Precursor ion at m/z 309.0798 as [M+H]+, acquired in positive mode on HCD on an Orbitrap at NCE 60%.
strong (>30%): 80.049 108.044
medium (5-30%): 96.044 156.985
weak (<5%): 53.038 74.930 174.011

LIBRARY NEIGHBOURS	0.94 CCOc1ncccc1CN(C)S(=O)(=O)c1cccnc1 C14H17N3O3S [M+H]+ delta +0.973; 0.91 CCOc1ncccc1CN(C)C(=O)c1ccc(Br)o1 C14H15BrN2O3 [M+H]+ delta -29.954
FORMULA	C15H14ClFN2O2
PRECURSOR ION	C15H15ClFN2O2+
FRAGMENTS	156.985 C7H3ClFO+; 108.044 C6H6NO+; 96.044 C5H6NO+; 80.049 C5H6N+
GROUPS	amide, benzene ring, pyridine, aryl fluoride, aryl chloride
SMILES	CCOc1ncccc1CNC(=O)c1cc(F)ccc1Cl
NAME	2-CHLORO-N-[(2-ETHOXYPYRIDIN-3-YL)METHYL]-5-FLUOROBENZAMIDE
